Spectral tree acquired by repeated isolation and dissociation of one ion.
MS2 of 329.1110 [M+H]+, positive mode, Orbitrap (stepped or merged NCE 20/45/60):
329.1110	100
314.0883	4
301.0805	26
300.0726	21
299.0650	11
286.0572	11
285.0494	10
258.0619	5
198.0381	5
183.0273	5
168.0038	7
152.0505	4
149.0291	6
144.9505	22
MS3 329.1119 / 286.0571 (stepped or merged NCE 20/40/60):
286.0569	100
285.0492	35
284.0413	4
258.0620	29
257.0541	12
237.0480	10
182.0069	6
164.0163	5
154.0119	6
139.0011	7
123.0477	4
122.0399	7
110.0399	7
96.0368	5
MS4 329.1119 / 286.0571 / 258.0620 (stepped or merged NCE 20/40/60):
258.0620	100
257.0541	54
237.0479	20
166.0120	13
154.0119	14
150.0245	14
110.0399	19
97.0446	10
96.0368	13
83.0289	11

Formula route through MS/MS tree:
C18H18FN2OS+, minus C3H7 gives C15H11FN2OS+, minus CO gives C14H11FN2S+
formula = C18H17FN2OS
smiles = CCn1c(-c2ccc(OC)c(F)c2)csc1=Nc1ccccc1
